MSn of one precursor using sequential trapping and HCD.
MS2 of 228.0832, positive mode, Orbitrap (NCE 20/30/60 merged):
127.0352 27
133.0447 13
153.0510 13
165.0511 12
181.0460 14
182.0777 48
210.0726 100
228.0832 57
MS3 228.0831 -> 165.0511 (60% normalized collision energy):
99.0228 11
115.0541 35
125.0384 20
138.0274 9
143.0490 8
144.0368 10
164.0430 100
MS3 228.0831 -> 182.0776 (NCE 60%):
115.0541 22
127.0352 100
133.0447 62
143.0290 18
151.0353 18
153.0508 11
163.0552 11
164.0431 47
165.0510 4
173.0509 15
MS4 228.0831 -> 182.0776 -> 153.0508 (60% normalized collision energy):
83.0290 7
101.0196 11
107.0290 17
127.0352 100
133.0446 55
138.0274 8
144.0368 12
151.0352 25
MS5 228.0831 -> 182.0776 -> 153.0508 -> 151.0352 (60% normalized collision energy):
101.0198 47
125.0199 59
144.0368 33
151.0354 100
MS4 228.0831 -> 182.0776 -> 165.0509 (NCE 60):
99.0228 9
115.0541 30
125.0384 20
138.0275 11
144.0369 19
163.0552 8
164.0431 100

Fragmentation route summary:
C11H12F2NO2+ -(CH5NO2)-> C10H7F2+
C11H12F2NO2+ -(CH2O2)-> C10H10F2N+ -(CH3N)-> C9H7F2+ -(H2)-> C9H5F2+
C11H12F2NO2+ -(CH2O2)-> C10H10F2N+ -(H3N)-> C10H7F2+
Q: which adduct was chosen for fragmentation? [M+H]+
Composition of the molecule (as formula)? C11H11F2NO2
Assigned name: (3S,4R)-4-(2,4-DIFLUOROPHENYL)PYRROLIDINE-3-CARBOXYLIC ACID
Connectivity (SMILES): O=C(O)C1CNCC1c1ccc(F)cc1F
